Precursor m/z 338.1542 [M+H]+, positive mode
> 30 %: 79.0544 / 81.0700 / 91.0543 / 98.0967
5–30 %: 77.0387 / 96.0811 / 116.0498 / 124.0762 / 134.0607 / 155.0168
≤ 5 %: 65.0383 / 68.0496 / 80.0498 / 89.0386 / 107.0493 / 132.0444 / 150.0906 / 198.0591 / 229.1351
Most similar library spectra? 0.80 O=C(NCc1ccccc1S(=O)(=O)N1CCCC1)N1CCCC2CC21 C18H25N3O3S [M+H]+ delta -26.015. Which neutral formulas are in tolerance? C16H21ClFN5 (-0.1 ppm), C16H23N3O3S (+2.7 ppm), C12H22F2N5O2P (-2.9 ppm); 47 CHNOPSFCl formulas within 10 ppm. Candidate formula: C16H23N3O3S. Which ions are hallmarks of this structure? 91.0543 = benzyl/tropylium; 77.0387 = phenyl. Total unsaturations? 7. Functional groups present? sulfonamide; urea; benzene ring; pyrrolidine. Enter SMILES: C(NC(=O)N1CC2CCC2C1)c1cccc(S(=O)(=O)NCC)c1. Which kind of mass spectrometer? Bruker timsTOF Pro 2. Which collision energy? 40 eV. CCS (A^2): 182.4.
